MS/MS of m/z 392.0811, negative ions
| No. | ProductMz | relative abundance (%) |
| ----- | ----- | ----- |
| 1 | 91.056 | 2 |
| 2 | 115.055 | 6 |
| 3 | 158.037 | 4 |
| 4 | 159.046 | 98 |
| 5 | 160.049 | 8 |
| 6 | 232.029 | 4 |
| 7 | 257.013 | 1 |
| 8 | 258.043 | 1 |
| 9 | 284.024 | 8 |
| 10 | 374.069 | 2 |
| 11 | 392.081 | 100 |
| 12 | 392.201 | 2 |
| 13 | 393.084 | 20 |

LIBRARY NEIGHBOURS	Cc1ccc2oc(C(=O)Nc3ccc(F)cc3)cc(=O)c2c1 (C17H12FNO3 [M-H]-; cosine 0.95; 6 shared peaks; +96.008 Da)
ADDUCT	[M-H]-
CANDIDATE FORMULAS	C21H16ClN3O3 (+0.9 ppm), C19H21ClNO4P (-3.3 ppm), C13H17ClFN5O6 (+8.2 ppm), C11H20ClN9OS2 (-9.4 ppm); 169 CHNOPSFCl formulas within 10 ppm
FORMULA	C21H16ClN3O3
FRAGMENTS	232.029 C11H7ClN3O-; 159.046 C10H7O2-; 115.055 C9H7-
SMILES	c1(Cn2nccc2NC(=O)c2cc(=O)c3cc(C)ccc3o2)ccc(Cl)cc1
INSTRUMENT	Bruker timsTOF Pro 2
COLLISION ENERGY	stepped 20/40/60 eV
CCS	197.5
